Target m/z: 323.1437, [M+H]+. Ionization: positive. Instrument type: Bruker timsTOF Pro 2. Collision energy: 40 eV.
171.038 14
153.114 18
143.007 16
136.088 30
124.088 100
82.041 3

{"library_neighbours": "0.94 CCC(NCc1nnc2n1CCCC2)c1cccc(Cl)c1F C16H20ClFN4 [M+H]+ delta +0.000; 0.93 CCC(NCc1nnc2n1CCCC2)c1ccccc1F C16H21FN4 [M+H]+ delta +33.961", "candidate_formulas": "C16H20ClFN4 (+1.2 ppm), C16H19F5O (+2.5 ppm), C12H22N2O8 (-3.7 ppm), C11H20F2N6OS (-7.2 ppm); 44 CHNOPSFCl formulas within 10 ppm", "formula": "C16H20ClFN4", "smiles": "c12nnc(CNC(C)(C)c3cccc(Cl)c3F)n1CCCC2"}
